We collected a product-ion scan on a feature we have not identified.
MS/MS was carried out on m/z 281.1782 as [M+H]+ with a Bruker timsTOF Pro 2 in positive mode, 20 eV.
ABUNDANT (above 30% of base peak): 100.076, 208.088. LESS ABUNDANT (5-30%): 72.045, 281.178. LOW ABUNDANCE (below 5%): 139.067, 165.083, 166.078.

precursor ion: C14H22FN4O+
formula: C14H21FN4O
rdbe: 6
smiles: CCN(CC)C(=O)N1CCN(c2ncccc2F)CC1
